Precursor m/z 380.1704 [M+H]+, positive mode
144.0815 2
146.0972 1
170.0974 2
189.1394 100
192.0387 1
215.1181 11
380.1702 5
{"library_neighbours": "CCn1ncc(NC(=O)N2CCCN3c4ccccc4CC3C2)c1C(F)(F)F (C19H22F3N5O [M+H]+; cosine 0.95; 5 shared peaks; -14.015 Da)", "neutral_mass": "379.1620", "candidate_formulas": "C10H27FN5O7P (-0.2 ppm), C18H20F3N5O (+3.0 ppm), C12H23ClFN9O2 (-4.2 ppm), C9H24ClF2N9O3 (-7.2 ppm), C15H29N3O4S2 (+8.4 ppm); 76 CHNOPSFCl formulas within 10 ppm", "formula": "C18H20F3N5O", "smiles": "O=C(Nc1cnn(CC(F)(F)F)c1)N1CCCN2c3ccccc3CC2C1", "instrument": "Bruker timsTOF Pro 2", "collision_energy": "20 eV", "ccs": "186.6"}
